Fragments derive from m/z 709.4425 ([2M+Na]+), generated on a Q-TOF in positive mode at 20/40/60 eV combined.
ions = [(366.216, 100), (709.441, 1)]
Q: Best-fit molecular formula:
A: C20H29N3O2
Q: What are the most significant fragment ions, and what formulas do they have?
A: 366.216 C20H29N3NaO2+
